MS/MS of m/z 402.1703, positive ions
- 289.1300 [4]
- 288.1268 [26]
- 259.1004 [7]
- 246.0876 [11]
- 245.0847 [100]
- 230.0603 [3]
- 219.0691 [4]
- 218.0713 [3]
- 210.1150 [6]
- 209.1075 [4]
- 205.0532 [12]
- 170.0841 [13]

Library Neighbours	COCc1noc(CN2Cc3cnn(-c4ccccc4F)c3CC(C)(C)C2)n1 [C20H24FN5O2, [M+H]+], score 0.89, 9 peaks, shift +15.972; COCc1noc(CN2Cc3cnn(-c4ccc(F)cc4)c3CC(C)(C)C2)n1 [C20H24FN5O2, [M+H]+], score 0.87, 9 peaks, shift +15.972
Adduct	[M+H]+
Formula	C20H24ClN5O2
Fragments	288.1268 C16H19ClN3+, 245.0847 C14H14ClN2+, 170.0841 C11H10N2+
Smiles	COCc1noc(CN2Cc3cnn(-c4ccccc4Cl)c3CC(C)(C)C2)n1
Instrument	Bruker timsTOF Pro 2
Collision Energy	40 eV
Ccs	196.1
